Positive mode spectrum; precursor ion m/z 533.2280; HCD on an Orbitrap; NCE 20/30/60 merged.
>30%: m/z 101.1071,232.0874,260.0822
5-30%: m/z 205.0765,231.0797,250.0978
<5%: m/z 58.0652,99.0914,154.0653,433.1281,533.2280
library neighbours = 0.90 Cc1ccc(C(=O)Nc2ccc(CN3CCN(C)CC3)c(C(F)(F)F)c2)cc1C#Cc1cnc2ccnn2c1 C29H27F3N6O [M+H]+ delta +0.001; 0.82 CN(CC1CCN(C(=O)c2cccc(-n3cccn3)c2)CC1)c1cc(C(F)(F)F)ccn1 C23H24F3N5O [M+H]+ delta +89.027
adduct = [M+H]+
formula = C29H27F3N6O
fragments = 433.1281 C24H16F3N4O+; 260.0822 C16H10N3O+; 232.0874 C15H10N3+; 101.1071 C5H13N2+; 99.0914 C5H11N2+
groups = amide; tertiary amine; benzene ring; piperazine; imidazole; trifluoromethyl; alkyne
smiles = Cc1ccc(C(=O)Nc2ccc(CN3CCN(C)CC3)c(C(F)(F)F)c2)cc1C#Cc1cnc2cccnn12
name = Ponatinib
